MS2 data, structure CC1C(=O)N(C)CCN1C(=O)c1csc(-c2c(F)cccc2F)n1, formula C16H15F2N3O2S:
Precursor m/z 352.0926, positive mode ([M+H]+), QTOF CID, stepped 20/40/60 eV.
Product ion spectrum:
352.0932: 99, 324.0978: 14, 308.1035: 2, 281.0565: 43, 267.0405: 29, 242.0090: 4,
223.9989: 100, 223.0144: 10, 196.0036: 23, 164.0313: 3, 152.0313: 17, 140.0340: 2
Collision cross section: 177.7
